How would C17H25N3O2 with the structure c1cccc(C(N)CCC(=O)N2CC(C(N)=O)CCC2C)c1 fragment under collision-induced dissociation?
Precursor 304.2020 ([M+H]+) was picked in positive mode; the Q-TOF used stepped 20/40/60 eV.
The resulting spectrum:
81.0701 : 3% C6H9+
91.0548 : 15% C7H7+
98.0969 : 37% C6H12N+
114.0920 : 10% C6H12NO+
115.0547 : 25% C9H7+
117.0704 : 50% C9H9+
126.0919 : 48% C7H12NO+
143.1183 : 62% C7H15N2O+
270.1490 : 6% C17H20NO2+
287.1759 : 100% C17H23N2O2+
304.2035 : 3% C17H26N3O2+
